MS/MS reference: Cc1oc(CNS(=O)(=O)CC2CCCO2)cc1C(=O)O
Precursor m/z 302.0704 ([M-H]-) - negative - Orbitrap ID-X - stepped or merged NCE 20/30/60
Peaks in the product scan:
63.9620 29 O2S-
64.9699 7 HO2S-
78.9728 28 HNO2S-
79.9807 30 H2NO2S-
81.0215 15
93.0343 33 C6H5O-
110.0609 89 C6H8NO-
137.0241 55 C7H5O3-
149.0275 18 C5H9O3S-
164.0385 100 C5H10NO3S-
258.0803 7 C11H16NO4S-
302.0702 38 C12H16NO6S-
